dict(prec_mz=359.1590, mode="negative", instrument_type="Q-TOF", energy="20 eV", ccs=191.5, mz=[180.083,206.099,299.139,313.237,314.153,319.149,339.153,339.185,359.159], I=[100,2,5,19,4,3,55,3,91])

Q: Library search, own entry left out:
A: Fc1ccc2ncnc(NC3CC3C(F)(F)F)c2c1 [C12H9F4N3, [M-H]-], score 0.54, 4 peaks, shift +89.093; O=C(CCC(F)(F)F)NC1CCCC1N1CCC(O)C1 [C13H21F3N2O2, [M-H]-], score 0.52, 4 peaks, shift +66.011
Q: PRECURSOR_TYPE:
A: [M-H]-
Q: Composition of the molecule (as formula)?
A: C17H23F3N2O3
Q: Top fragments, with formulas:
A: 339.153 C17H21F2N2O3-, 299.139 C17H19N2O3-, 180.083 C10H11FNO-
Q: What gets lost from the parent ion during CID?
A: FH (hydrogen fluoride) to 339.153
Q: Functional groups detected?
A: amide; imide; trifluoromethyl
Q: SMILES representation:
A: CC(C)N1C(=O)CC(NC(=O)C2C3CCC(CC3)C2C(F)(F)F)C1=O
Q: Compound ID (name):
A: rac-(2R,3R)-N-[2,5-dioxo-1-(propan-2-yl)pyrrolidin-3-yl]-3-(trifluoromethyl)bicyclo[2.2.2]octane-2-carboxamide
